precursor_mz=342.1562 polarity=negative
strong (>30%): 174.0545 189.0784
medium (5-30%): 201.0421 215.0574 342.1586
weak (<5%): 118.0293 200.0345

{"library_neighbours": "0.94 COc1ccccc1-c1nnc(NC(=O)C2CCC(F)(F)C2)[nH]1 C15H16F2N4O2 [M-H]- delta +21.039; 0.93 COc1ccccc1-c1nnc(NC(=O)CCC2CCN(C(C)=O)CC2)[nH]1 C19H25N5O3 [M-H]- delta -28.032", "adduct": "[M-H]-", "candidate_formulas": "C13H26FNO8 (-2.2 ppm), C17H21N5O3 (-2.8 ppm), C10H26N5O6P (+4.1 ppm), C11H27FN5O2PS (+8.1 ppm), C12H21N7O5 (+8.9 ppm); 40 CHNOPSFCl formulas within 10 ppm", "formula": "C17H21N5O3", "fragments": "215.0574 C10H7N4O2-; 201.0421 C9H5N4O2-; 189.0784 C9H9N4O-", "smiles": "COc1ccccc1-c1nnc(NC(=O)CN2CCCCCC2=O)[nH]1", "instrument": "Bruker timsTOF Pro 2", "collision_energy": "40 eV", "ccs": "189.3"}
